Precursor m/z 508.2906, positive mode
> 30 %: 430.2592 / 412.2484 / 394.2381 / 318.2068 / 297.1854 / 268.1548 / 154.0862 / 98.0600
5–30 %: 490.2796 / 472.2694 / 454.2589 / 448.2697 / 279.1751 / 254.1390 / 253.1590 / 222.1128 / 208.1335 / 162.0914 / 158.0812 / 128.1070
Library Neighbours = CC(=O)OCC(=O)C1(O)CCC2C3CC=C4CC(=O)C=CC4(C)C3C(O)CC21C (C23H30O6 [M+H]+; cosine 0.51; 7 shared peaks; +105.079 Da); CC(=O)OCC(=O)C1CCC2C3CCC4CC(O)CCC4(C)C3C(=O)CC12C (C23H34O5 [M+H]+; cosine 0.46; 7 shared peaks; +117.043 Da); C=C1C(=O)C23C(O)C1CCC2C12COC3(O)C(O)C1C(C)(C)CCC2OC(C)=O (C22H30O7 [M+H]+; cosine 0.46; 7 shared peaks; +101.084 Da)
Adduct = [M+H]+
Candidate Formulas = C27H41NO8 (+0.2 ppm), C30H44Cl2FN (-0.3 ppm), C26H39F2N5OS (-2.0 ppm), C27H45Cl2F2NO (-2.6 ppm), C24H47ClN3O2PS (+3.6 ppm); 70 CHNOPSFCl formulas within 5 ppm
Formula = C27H41NO8
Fragments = 430.2592 C25H36NO5+, 412.2484 C25H34NO4+, 394.2381 C25H32NO3+, 318.2068 C19H28NO3+, 297.1854 C20H25O2+, 268.1548 C14H22NO4+, 154.0862 C8H12NO2+, 98.0600 C5H8NO+
Np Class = Fatty acids / Fatty amides / N-acyl amines
Smiles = CC(=O)OC(C)C=CC(=O)NC1CC(C)C(CC=C(C)C=CC2OC(C)(O)CC3(CO3)C2O)OC1C
Instrument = Orbitrap ID-X
Collision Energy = NCE 15%
